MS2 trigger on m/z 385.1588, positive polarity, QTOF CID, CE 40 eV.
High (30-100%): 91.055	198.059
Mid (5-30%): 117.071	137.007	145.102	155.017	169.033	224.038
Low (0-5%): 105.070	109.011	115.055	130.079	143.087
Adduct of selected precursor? [M+H]+. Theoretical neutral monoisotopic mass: 384.1508. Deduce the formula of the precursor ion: C21H25N2O3S+. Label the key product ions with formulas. 224.038 C10H10NO3S+, 198.059 C9H12NO2S+, 169.033 C8H9O2S+, 155.017 C7H7O2S+, 145.102 C11H13+, 137.007 C7H5OS+, 117.071 C9H9+, 91.055 C7H7+. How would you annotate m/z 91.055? C7H7+. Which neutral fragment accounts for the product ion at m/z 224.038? C11H15N. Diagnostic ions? 91.055 = benzyl/tropylium. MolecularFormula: C21H24N2O3S. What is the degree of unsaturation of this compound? 11. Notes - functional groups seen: sulfone, urea, benzene ring. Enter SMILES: O=C(NC(Cc1ccccc1)C1CC1)N1CCS(=O)(=O)c2ccccc2C1.
